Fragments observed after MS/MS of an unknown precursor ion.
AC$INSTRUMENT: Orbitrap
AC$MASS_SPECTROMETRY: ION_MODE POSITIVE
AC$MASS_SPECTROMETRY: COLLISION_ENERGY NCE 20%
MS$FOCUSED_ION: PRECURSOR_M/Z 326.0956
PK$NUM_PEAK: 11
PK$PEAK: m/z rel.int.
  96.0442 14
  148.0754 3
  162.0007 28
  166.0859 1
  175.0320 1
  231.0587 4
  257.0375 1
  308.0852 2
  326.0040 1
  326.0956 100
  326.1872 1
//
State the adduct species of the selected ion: [M+H]+
Assignment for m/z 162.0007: C8H4NOS+
Suggest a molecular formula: C17H15N3O2S
How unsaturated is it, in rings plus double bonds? 12
What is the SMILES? O=C(c1ccc2ncsc2c1)N1CC(COc2cccnc2)C1
